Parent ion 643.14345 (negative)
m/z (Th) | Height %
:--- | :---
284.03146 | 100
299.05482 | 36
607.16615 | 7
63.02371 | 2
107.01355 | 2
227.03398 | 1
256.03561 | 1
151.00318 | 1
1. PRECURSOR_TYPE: [M+Cl]-
2. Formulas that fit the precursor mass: C28H32O15 (-0.1 ppm), C35H29ClF4O3 (-0.1 ppm), C19H39Cl2FN2O14 (-3.6 ppm); 468 CHNOPSFCl formulas within 5 ppm
3. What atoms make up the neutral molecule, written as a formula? C28H32O15
4. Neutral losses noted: ClH (hydrogen chloride) to 607.16615
5. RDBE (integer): 13
6. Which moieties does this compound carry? phenol, alcohol, methoxy, glycoside, benzene ring
7. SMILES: Oc1cc(OC2OC(COC3OC(C)C(O)C(O)C3O)C(O)C(O)C2O)cc2oc(-c3ccc(OC)c(O)c3)cc(=O)c12
8. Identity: diosmin
9. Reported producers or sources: Citrus reticulata, Citrus deliciosa, Pratia nummularia, Mentha x piperita and others
10. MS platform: Orbitrap ID-X, MSn scans merged into one pseudo-MS2
11. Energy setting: NCE 15/20/40/60 merged
